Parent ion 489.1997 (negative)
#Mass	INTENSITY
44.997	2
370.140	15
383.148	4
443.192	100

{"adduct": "[M+HCOO]-", "formula": "C22H28N4O6", "fragments": "443.192 C22H27N4O6-, 370.140 C19H20N3O5-", "neutral_losses": "CH2O2 (formic acid from the adduct) to 443.192", "class": "Anthraquinones", "groups": "ketone, phenol, alcohol, secondary amine, aniline nitrogen, benzene ring", "name": "mitoxantrone", "smiles": "O=C1c2c(O)ccc(O)c2C(=O)c2c(NCCNCCO)ccc(NCCNCCO)c21", "instrument": "Orbitrap ID-X", "collision_energy": "NCE 20%"}
